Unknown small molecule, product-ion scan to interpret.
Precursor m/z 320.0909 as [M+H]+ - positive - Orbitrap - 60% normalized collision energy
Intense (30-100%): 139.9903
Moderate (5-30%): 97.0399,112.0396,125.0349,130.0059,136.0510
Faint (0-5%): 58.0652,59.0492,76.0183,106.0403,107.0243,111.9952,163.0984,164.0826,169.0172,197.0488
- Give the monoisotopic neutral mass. 319.0836
- Identify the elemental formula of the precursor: C14H15ClN5O2+
- Which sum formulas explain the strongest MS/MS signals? 164.0826 C8H10N3O+, 139.9903 C6H3ClNO+, 136.0510 C6H6N3O+, 125.0349 C5H5N2O2+, 112.0396 C5H6NO2+, 111.9952 C5H3ClN+, 97.0399 C4H5N2O+
- m/z 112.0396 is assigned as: C5H6NO2+
- what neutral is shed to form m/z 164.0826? C6H5ClN2O
- Candidate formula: C14H14ClN5O2
- What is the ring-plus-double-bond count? 10
- What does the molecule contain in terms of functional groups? amide; pyridine; aryl chloride
- Inferred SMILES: O=C(NCCCNC(=O)c1cccnc1Cl)c1cnccn1
